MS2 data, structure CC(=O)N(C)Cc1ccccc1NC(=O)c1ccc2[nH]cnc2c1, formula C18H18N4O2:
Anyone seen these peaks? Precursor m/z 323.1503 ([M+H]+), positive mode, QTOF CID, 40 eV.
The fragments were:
  90.034[3] (C6H4N+)
  117.045[25] (C7H5N2+)
  131.061[3] (C8H7N2+)
  132.045[11] (C8H6NO+)
  145.040[100] (C8H5N2O+)
  161.108[2] (C10H13N2+)
CCS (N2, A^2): 179.0
